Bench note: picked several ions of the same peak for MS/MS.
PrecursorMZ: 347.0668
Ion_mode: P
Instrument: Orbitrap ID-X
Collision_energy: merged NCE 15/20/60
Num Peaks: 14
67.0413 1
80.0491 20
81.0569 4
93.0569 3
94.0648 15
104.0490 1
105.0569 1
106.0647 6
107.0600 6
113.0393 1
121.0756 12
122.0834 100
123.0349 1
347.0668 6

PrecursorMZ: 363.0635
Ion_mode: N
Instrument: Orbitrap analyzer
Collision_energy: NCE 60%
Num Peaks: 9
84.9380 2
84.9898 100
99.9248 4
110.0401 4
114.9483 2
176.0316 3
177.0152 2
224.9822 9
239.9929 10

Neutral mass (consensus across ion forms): 364.0701 from 347.0668 as [M+H-H2O]+, 364.0708 from 363.0635 as [M-H]-
FORMULA	C14H15F3N2O4S
SMILES	Cn1cccc1C(O)CNS(=O)(=O)c1ccc(OC(F)(F)F)cc1
